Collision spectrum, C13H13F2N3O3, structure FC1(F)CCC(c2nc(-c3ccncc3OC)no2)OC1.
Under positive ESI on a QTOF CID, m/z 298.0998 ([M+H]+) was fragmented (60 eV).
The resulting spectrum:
mass = 66.0340 78.0338 80.0497 92.0371 94.0290 95.0365 106.0523 107.0482 107.0606 108.0445 120.0322 120.0448 121.0415 135.0430 135.0558 151.0509
intensity = 3 14 58 88 8 5 4 9 50 18 54 66 34 14 100 17
Collision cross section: 171.3
